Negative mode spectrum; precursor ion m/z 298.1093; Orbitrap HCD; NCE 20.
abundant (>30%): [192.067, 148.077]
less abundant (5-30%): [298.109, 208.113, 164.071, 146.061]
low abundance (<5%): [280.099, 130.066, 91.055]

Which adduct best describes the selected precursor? [M+HCOO]-
Exact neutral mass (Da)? 253.1103
Molecular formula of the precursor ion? C17H16NO4-
Main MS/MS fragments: 208.113 C15H14N-, 148.077 C9H10NO-, 146.061 C9H8NO-
Ion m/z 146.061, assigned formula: C9H8NO-
What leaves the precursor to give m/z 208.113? C2H2O4
Neutral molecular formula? C16H15NO2
RDBE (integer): 10
Detected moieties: lactone; secondary amine; benzene ring; morpholine
Structure, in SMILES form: O=C1CNC(c2ccccc2)C(c2ccccc2)O1
